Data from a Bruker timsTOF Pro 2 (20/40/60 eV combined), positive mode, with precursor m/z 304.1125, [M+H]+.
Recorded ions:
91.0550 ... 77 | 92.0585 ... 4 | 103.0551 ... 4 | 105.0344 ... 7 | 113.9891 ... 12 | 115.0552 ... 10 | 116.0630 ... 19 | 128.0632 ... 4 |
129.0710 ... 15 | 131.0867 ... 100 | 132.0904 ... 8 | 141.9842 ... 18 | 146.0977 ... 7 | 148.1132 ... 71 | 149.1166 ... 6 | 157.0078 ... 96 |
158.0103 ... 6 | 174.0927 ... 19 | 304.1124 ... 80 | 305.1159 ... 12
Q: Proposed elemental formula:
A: C15H17N3O2S
Q: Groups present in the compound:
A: methoxy, urea, benzene ring, pyrrolidine, thiazole
Q: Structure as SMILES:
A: COc1cnc(NC(=O)N2CCC(c3ccccc3)C2)s1
